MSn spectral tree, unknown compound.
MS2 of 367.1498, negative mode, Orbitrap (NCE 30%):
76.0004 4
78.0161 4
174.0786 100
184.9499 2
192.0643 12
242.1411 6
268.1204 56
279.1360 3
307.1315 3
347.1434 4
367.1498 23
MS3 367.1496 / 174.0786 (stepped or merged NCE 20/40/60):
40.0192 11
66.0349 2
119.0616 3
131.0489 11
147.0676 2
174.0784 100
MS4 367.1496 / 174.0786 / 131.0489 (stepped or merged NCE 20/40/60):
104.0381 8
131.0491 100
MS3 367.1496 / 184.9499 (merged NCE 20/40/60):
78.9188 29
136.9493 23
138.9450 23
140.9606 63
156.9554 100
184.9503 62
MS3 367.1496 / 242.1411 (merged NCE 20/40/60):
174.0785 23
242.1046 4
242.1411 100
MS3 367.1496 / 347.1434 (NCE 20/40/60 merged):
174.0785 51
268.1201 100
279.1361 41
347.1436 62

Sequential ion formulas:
C16H18F3N6O-, minus C8H10F3NO gives C8H8N5-, minus CH3N2 gives C7H5N3-
C16H18F3N6O-, minus C3H2F3NO gives C13H16N5-
C16H18F3N6O-, minus FH gives C16H17F2N6O-
Q: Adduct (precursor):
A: [M-H]-
Q: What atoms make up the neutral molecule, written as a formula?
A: C16H19F3N6O
Q: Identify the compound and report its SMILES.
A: Cn1nccc1-c1ccc(N2CCC(C(=O)NCC(F)(F)F)CC2)nn1
